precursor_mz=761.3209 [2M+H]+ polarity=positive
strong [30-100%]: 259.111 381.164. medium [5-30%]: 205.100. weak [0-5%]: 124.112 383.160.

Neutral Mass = 380.1570
Formula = C19H25FN2O3S
Precursor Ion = C38H51F2N4O6S2+
Smiles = O=C(C1CCC1c1ccc(F)cc1)N1CC(S(=O)(=O)NC2CCCC2)C1
Instrument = Bruker timsTOF Pro 2
Collision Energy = 40 eV
Ccs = 265.3
